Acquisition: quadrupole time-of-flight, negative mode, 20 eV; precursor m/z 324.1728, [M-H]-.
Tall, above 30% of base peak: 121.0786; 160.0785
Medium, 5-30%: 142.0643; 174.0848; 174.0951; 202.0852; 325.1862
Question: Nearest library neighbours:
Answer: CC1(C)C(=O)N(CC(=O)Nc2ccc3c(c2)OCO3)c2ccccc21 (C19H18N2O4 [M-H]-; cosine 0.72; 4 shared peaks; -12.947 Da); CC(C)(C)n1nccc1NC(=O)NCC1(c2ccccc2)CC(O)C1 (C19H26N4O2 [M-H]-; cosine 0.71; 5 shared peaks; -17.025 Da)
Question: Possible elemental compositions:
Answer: C18H28ClNO2 (-2.4 ppm), C19H23N3O2 (+3.2 ppm), C13H25F2N3O4 (-3.8 ppm), C14H29FNO4P (-5.4 ppm); 27 CHNOPSFCl formulas within 10 ppm
Question: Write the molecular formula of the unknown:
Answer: C19H23N3O2
Question: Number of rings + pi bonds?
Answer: 10
Question: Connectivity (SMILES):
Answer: Cc1ccc(NC(=O)NCC2(c3ccccc3)CC(O)C2)c(C)n1
